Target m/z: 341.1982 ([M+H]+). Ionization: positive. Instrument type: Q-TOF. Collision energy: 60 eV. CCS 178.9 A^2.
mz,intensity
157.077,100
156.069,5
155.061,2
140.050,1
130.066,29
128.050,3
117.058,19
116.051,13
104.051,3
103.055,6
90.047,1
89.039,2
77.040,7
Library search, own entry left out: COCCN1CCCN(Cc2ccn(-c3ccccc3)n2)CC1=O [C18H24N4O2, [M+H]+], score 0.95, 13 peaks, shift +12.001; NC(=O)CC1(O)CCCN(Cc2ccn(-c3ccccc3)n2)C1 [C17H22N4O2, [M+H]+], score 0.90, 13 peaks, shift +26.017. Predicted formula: C19H24N4O2. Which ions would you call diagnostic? 77.040 = phenyl. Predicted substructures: amide, tertiary amine, benzene ring, morpholine, pyrrolidine, pyrazole. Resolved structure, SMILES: O=C(C1CCCN1Cc1ccn(-c2ccccc2)n1)N1CCOCC1.
